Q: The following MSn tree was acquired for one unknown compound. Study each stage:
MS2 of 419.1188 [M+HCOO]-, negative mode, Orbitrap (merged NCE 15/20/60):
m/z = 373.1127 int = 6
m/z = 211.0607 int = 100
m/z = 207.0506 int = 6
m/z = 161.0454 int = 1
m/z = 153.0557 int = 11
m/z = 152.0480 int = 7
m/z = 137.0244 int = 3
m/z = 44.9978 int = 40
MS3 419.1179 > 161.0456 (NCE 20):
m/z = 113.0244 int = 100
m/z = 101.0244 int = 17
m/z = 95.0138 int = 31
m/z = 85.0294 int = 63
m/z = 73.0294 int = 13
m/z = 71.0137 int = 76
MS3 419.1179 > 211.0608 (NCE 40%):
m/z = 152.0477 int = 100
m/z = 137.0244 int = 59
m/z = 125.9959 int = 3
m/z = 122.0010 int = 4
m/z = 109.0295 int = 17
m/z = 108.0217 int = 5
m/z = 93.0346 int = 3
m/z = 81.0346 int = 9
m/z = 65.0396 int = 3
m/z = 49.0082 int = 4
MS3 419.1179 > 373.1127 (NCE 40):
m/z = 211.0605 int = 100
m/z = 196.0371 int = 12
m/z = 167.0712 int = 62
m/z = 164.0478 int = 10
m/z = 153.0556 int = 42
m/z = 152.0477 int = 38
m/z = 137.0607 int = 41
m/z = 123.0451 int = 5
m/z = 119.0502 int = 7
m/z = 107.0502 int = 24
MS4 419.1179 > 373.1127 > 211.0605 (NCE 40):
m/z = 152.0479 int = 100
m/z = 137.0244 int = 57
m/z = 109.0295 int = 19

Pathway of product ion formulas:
C17H23O12- -(C11H14O7)-> C6H9O5-
C17H23O12- -(C7H12O7)-> C10H11O5-
C17H23O12- -(CH2O2)-> C16H21O10- -(C6H10O5)-> C10H11O5-
What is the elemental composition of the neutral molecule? C16H22O10
Assigned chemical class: Phenylpropanoids and polyketides > Tannins > Hydrolyzable tannins
Structure, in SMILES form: COc1cc(C(=O)OC2OC(CO)C(O)C(O)C2O)cc(OC)c1OC
Identify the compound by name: C16H22O10
